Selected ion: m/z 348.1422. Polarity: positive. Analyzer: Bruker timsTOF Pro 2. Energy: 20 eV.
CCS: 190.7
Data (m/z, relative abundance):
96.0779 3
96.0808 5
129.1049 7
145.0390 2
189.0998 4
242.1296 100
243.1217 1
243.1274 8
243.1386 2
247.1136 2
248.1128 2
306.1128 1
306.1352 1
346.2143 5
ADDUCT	[M+Na]+
NEUTRAL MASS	325.1539
PRECURSOR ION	C17H19N5NaO2+
FRAGMENTS	242.1296 C14H16N3O+; 96.0808 C6H10N+; 96.0779 C4H11NNa+
FORMULA	C17H19N5O2
RDBE	11
GROUPS	amide, tertiary amine, nitrile, benzene ring, piperidine
NAME	3-cyano-N-{1-[(5-methyl-1,2,4-oxadiazol-3-yl)methyl]piperidin-3-yl}benzamide
SMILES	Cc1nc(CN2CCCC(NC(=O)c3cccc(C#N)c3)C2)no1
